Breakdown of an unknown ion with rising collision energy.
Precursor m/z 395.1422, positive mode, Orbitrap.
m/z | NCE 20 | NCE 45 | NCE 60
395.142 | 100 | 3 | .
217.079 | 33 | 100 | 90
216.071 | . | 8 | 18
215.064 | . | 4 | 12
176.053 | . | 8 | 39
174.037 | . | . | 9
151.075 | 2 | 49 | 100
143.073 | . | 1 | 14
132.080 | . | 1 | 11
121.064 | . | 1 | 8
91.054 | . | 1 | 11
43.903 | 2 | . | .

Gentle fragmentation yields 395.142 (C22H23N2O3S+) as the main ion, while stronger fragmentation makes 151.075 (C9H11O2+) the main ion.
ADDUCT: [M+H]+
FORMULA: C22H22N2O3S
NAME: 2-(3,5-DIMETHOXYPHENYL)-1-[5-(2-METHYL-1,3-THIAZOL-4-YL)-2,3-DIHYDRO-1H-INDOL-1-YL]ETHAN-1-ONE
SMILES: COc1cc(CC(=O)N2CCc3cc(-c4csc(C)n4)ccc32)cc(OC)c1
